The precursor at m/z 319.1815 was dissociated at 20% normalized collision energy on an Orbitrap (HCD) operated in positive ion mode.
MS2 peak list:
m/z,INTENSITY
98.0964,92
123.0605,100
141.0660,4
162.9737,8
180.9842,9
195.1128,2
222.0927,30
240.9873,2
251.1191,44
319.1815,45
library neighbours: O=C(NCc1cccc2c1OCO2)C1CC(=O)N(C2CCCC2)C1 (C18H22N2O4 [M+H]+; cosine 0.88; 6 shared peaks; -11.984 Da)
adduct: [M+H]+
formula: C18H23FN2O2
smiles: C1CCC(N2CC(C(=O)NCc3c(C)cccc3F)CC2=O)C1
